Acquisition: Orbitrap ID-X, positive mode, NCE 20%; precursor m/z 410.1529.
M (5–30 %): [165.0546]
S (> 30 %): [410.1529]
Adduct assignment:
[M+H]+
Formulas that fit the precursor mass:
C22H23N3O3S (-1.0 ppm), C13H29ClFN3O6S (+1.6 ppm), C15H28F4NO3PS (-1.8 ppm), C22H21ClFN5 (-3.2 ppm); 74 CHNOPSFCl formulas within 5 ppm
What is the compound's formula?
C22H23N3O3S
Annotate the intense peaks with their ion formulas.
165.0546 C9H9O3+
From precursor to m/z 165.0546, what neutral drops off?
C13H15N3S
Elucidated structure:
C1SCc2nn(-c3cc(C)cc(C)c3)c(NC(=O)c3cccc(OC)c3OC)c21
